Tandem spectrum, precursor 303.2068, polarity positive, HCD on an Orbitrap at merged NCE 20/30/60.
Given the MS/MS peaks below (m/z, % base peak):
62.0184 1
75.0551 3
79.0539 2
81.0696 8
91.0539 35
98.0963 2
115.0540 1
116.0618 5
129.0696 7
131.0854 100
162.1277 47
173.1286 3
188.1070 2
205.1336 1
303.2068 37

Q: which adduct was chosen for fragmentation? [M+H]+
Elemental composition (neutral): C18H26N2O2
Elemental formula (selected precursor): C18H27N2O2+
What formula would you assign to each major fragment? 162.1277 C11H16N+, 131.0854 C10H11+, 91.0539 C7H7+
Identify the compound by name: 3-methyl-1-[(1r,4r)-4-hydroxycyclohexyl]-3-(1,2,3,4-tetrahydronaphthalen-2-yl)urea
Any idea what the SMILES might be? CN(C(=O)NC1CCC(O)CC1)C1CCc2ccccc2C1
